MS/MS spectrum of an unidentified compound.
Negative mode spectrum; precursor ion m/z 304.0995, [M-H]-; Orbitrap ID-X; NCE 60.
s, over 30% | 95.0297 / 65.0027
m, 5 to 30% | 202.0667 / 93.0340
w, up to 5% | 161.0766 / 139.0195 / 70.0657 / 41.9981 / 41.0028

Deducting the [M-H]- adduct from the precursor gives 304.0995 + 1.0073 = 305.1068 Da.
Filtering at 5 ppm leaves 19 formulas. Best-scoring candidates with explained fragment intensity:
C9H16FN7O2S -0.8 ppm, 96%
C16H16FNO4 +1.4 ppm, 97%
C13H17F2NO5 -2.3 ppm, 97%
C11H17ClFN5O2 +4.2 ppm, 97%
C10H17FN5O3P +4.8 ppm, 98%
Fragment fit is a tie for C16H16FNO4 and C10H17FN5O3P. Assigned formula C16H16FNO4 (+1.4 ppm, RDBE 9).
Observed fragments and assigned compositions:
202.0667 C15H8N-, loss of CH7FO4
95.0297 C6H4F-, loss of C10H11NO4
70.0657 C4H8N-, loss of C12H7FO4
65.0027 C4HO-, loss of C12H14FNO3
Suggested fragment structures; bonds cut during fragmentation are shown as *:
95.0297 *c1ccc(F)cc1
70.0657 *C(C)N(*)CC
65.0027 *c1coc(*)c1
What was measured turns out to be CCN(C(=O)c1cc(C(=O)O)co1)C(C)c1ccc(F)cc1, i.e. C16H16FNO4.
